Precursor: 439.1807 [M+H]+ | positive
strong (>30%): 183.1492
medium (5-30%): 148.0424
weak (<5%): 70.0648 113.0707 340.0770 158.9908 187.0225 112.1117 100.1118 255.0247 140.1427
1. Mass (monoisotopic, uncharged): 438.1737
2. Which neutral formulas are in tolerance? C20H27FN4O4S (-0.6 ppm), C14H28FN8O3PS (+1.7 ppm), C15H22N10O6 (+2.4 ppm); 106 CHNOPSFCl formulas within 5 ppm
3. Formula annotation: C20H27FN4O4S
4. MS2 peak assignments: 183.1492 C10H19N2O+; 70.0648 C4H8N+
5. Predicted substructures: amide; sulfone; tertiary amine; benzene ring; piperidine; aryl fluoride
6. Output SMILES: CC1CCCN(CCCNC(=O)c2nc(CCS(=O)(=O)c3ccc(F)cc3)no2)C1
7. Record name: 3-[2-(4-FLUOROBENZENESULFONYL)ETHYL]-N-[3-(3-METHYLPIPERIDIN-1-YL)PROPYL]-1,2,4-OXADIAZOLE-5-CARBOXAMIDE
8. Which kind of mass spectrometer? Orbitrap ID-X
9. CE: NCE 45%
